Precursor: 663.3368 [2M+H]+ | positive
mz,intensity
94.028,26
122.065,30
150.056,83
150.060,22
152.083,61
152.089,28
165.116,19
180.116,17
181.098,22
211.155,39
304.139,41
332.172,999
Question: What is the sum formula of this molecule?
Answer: C16H21N5O3
Question: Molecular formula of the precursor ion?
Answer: C32H43N10O6+
Question: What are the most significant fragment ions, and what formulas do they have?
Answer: 332.172 C16H22N5O3+, 304.139 C14H18N5O3+, 152.083 C7H10N3O+, 150.056 C8H8NO2+
Question: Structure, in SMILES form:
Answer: CCOc1ncccc1C(=O)N(C)CC1OCCC1c1ncn[nH]1
Question: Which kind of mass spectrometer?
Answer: Bruker timsTOF Pro 2
Question: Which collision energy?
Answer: 20/40/60 eV combined
